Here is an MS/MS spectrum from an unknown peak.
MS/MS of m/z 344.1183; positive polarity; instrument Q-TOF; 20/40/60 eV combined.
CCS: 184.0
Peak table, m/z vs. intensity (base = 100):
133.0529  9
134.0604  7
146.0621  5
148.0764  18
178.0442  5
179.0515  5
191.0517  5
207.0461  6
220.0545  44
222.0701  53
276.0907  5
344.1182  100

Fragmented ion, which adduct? [M+H]+
From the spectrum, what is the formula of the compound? C16H17N5O2S
Translate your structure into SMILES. COc1cccc(-c2nnc(SCc3noc(C4CC4)n3)n2C)c1
